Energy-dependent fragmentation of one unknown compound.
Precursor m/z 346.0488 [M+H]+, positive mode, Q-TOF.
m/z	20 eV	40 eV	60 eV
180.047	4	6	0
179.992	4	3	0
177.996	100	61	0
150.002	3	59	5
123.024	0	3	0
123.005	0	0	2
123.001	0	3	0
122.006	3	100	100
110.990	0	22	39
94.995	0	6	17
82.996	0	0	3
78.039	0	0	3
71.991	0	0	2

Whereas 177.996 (C8H4NO2S+) is the most intense fragment under gentle conditions, 122.006 (C6H4NS+) prevails under harsh ones.
- What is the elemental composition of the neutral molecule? C15H11N3O5S
- Name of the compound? N-(2-methoxy-5-nitrophenyl)-5-(thiophen-2-yl)-1,3-oxazole-4-carboxamide
- SMILES: COc1ccc([N+](=O)[O-])cc1NC(=O)c1ncoc1-c1cccs1
